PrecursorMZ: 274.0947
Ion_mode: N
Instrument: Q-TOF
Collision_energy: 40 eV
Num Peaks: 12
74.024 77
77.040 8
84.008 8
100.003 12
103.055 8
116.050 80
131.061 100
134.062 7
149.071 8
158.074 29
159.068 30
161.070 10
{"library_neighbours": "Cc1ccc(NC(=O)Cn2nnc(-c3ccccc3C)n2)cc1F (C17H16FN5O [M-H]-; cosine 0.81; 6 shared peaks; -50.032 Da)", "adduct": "[M-H]-", "formula": "C12H13N5O3", "precursor_ion": "C12H12N5O3-", "fragments": "159.068 C8H7N4-, 158.074 C9H8N3-, 100.003 C3H2NO3-, 84.008 C3H2NO2-, 77.040 C6H5-, 74.024 C2H4NO2-", "groups": "carboxylic acid; amide; benzene ring", "smiles": "Cc1ccccc1-c1nnn(CC(=O)NCC(=O)O)n1", "name": "2-{2-[5-(2-methylphenyl)-2H-1,2,3,4-tetrazol-2-yl]acetamido}acetic acid"}
